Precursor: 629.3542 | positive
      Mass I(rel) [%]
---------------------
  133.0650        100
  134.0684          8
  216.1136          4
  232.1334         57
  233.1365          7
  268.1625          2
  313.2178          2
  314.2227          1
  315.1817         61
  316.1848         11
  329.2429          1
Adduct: [2M+H]+
Neutral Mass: 314.1743
Formula: C17H22N4O2
Groups: methoxy, tertiary amine, benzene ring, pyrrolidine
Smiles: COC1CC(c2nncn2C)N(Cc2ccc3c(c2)CCO3)C1
Name: 3-[(2S,4R)-1-[(2,3-dihydro-1-benzofuran-5-yl)methyl]-4-methoxypyrrolidin-2-yl]-4-methyl-4H-1,2,4-triazole
Instrument: Bruker timsTOF Pro 2
Collision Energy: 20/40/60 eV combined
Ccs: 240.3
